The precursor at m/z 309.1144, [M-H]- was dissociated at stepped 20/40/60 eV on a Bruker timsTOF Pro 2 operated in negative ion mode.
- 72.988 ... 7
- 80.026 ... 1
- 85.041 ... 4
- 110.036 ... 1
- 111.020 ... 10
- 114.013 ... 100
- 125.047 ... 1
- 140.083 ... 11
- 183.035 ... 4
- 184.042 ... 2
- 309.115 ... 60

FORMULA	C12H18N6O2S
PRECURSOR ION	C12H17N6O2S-
RDBE	7
SMILES	Cc1nnc(NC(=O)NC(C)c2nc(C(C)(C)C)no2)s1
